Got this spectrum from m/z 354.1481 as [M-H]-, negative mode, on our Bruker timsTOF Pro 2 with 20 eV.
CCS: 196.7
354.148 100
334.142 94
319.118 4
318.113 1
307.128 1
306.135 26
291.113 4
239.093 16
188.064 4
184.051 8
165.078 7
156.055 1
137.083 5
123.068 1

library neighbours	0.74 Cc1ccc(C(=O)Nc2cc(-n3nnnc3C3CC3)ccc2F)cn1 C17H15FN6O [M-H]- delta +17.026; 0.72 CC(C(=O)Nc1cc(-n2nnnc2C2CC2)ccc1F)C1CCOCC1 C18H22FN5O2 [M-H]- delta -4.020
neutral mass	355.1557
candidate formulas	C17H18FN7O (-0.9 ppm), C12H21N9O2S (+4.2 ppm), C19H24F3NS (-7.8 ppm); 57 CHNOPSFCl formulas within 10 ppm
formula	C17H18FN7O
precursor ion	C17H17FN7O-
fragments	334.142 C17H16N7O-, 319.118 C16H13N7O-, 291.113 C16H13N5O-, 239.093 C13H11N4O-, 188.064 C10H7FN3-, 184.051 C10H6N3O-, 165.078 C7H9N4O-, 137.083 C6H9N4-
smiles	Cc1nnc2n1CC(C(=O)Nc1c[nH]nc1-c1ccccc1F)N(C)C2
name	N-[3-(2-fluorophenyl)-1H-pyrazol-4-yl]-3,7-dimethyl-5H,6H,7H,8H-[1,2,4]triazolo[4,3-a]pyrazine-6-carboxamide
